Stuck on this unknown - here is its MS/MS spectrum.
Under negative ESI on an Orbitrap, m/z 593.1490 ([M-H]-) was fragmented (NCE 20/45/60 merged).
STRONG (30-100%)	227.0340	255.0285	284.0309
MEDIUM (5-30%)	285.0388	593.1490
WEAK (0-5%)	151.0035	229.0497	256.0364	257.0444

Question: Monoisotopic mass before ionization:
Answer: 594.1585
Question: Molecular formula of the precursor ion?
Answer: C27H29O15-
Question: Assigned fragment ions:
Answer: 285.0388 C15H9O6-, 284.0309 C15H8O6-, 255.0285 C14H7O5-
Question: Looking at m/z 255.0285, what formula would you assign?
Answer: C14H7O5-
Question: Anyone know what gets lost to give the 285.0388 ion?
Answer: C12H20O9
Question: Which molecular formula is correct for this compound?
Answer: C27H30O15
Question: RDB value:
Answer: 13
Question: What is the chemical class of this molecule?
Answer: Flavonoid glycosides
Question: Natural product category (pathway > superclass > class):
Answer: Shikimates and Phenylpropanoids / Flavonoids
Question: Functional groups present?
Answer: phenol, alcohol, glycoside, benzene ring
Question: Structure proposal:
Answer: CC1OC(OC2C(Oc3cc(O)c4c(=O)c(O)c(-c5ccc(O)cc5)oc4c3)OC(CO)C(O)C2O)C(O)C(O)C1O
Question: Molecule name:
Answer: kaempferol-7-O-hexosyl(1-2)deoxyhexoside
